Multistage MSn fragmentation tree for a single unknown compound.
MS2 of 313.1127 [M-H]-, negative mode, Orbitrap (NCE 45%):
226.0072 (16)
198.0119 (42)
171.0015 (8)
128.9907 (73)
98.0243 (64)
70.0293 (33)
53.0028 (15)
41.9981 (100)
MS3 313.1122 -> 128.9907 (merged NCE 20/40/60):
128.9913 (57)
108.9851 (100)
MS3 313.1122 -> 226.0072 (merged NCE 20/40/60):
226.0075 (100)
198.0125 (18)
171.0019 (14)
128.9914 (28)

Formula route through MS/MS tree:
C15H19ClFN2O2- -(C9H16N2O2)-> C6H3ClF-
C15H19ClFN2O2- -(C5H13N)-> C10H6ClFNO2-
{"formula": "C15H20ClFN2O2", "smiles": "O=C(NC(CO)CN1CCCCC1)c1cc(F)cc(Cl)c1"}
